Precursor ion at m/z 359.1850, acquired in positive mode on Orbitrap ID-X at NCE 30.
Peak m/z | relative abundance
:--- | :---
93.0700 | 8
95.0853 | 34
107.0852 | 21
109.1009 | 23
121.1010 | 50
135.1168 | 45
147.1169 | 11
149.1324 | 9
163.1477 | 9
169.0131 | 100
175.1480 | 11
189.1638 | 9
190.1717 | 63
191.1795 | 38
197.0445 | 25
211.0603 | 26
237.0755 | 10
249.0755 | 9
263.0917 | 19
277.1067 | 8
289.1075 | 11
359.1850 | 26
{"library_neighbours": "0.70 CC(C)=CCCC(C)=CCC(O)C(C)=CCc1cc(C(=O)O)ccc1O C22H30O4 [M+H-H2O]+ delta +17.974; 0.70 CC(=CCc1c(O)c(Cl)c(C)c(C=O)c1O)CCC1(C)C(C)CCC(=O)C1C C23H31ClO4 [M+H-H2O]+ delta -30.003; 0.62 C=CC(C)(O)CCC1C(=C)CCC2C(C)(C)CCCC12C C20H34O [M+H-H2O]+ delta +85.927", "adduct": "[M+H-H2O]+", "formula": "C21H28O6", "class": "Naphthopyrans", "smiles": "CC12CCC3C(C)(C)C(O)CCC3(C)C1Cc1c(oc(C(=O)O)cc1=O)O2"}
